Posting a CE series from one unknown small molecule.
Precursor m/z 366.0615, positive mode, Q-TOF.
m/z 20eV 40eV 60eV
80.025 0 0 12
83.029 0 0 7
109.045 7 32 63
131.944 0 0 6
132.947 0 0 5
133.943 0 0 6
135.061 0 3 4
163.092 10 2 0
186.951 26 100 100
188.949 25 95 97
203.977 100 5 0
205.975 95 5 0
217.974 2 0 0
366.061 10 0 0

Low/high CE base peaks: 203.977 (C5H7BrN3O+) / 186.951 (C5H4BrN2O+).
Ion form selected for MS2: [M+H]+. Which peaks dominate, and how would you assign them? 203.977 C5H7BrN3O+; 186.951 C5H4BrN2O+; 109.045 C7H6F+. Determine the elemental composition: C16H17BrFN3O. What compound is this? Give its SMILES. C(c1cccc(F)c1)C1(NC(=O)c2[nH]nc(C)c2Br)CCC1.
